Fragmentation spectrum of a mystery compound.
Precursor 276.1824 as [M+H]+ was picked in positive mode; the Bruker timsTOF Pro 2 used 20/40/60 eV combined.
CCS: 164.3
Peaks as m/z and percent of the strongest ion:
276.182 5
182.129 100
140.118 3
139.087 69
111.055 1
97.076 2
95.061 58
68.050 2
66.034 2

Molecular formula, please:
C14H21N5O
Structure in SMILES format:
Cc1nnc(C2CCCN(Cc3c[nH]nc3C)C2C)o1
